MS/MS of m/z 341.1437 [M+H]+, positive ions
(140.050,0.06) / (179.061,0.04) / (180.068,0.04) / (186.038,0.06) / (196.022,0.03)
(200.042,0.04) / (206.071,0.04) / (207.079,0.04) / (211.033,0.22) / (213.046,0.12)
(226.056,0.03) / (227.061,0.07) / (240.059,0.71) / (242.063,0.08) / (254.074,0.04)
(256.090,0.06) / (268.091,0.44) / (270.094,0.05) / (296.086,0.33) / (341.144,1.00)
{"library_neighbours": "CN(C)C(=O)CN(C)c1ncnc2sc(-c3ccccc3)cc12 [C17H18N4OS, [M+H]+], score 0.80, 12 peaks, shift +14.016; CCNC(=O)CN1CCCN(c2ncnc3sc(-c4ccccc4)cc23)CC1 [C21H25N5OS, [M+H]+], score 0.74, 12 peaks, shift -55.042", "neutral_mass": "340.1358", "formula": "C18H20N4OS", "fragments": "296.086 C16H14N3OS+, 268.091 C15H14N3S+, 256.090 C14H14N3S+, 254.074 C14H12N3S+, 240.059 C13H10N3S+, 211.033 C12H7N2S+", "smiles": "CCNC(=O)CN(CC)c1ncnc2sc(-c3ccccc3)cc12", "instrument": "Bruker timsTOF Pro 2", "collision_energy": "stepped 20/40/60 eV", "ccs": "184.6"}
